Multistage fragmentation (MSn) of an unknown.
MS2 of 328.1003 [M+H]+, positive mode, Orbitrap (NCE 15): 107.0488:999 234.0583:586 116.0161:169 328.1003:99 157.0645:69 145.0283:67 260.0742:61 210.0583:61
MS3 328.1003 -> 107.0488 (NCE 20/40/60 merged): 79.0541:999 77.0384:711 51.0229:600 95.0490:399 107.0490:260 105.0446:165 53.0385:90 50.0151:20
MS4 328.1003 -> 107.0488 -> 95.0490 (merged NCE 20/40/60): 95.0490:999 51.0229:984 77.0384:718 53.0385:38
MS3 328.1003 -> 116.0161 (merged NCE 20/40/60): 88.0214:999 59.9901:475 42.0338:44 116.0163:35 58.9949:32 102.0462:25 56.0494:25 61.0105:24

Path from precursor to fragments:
C18H18NO3S+ -(C11H11NO2S)-> C7H7O+ -(C)-> C6H7O+
C18H18NO3S+ -(C14H12O2)-> C4H6NOS+
1. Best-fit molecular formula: C18H17NO3S
2. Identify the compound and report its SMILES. O=C(c1cc2ccccc2o1)N1CCSC(c2ccco2)CC1
